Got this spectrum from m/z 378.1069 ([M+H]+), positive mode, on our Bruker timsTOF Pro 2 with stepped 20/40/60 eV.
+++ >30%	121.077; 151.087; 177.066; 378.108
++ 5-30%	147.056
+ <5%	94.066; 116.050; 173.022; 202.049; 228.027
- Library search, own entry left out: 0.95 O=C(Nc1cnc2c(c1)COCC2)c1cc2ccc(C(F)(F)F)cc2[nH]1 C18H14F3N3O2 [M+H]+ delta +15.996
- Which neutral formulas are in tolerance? C18H14F3N3O3 (+2.4 ppm), C11H17FN7O5P (-4.4 ppm), C19H20ClNO5 (-9.0 ppm); 127 CHNOPSFCl formulas within 10 ppm
- Best-fit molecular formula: C18H14F3N3O3
- Functional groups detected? amide; benzene ring; pyridine; indole; trifluoromethyl
- Can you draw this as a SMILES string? O=C(Nc1cnc2c(c1)COCC2)c1cc2c(OC(F)(F)F)cccc2[nH]1
